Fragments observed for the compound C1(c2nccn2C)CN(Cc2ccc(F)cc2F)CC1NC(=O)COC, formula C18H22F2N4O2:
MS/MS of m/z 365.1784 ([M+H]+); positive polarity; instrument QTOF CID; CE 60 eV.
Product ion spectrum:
ms2 = {101.020: 5, 106.053: (6, "C6H6N2+"), 107.030: (4, "C7H4F+"), 109.077: (5, "C6H9N2+"), 119.061: (4, "C7H7N2+"), 120.069: (4, "C7H8N2+"), 121.077: (60, "C7H9N2+"), 127.036: (100, "C7H5F2+")}
Collision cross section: 185.1
